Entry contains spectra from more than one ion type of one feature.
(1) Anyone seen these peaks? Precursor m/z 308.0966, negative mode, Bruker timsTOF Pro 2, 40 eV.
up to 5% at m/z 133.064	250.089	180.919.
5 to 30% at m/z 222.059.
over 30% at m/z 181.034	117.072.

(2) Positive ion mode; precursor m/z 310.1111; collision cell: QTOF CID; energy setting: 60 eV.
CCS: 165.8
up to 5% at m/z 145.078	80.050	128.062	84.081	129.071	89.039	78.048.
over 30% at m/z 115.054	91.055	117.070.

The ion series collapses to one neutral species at 309.1039 from 308.0966 as [M-H]-; 309.1038 from 310.1111 as [M+H]+.
1. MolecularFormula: C15H19NO4S
2. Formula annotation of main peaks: from the [M+H]+ precursor, 117.070 C9H9+, 115.054 C9H7+, 91.055 C7H7+
3. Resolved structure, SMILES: c1cc2c(cc1S(=O)(=O)N(CC(=O)O)C1CCC1)CCC2
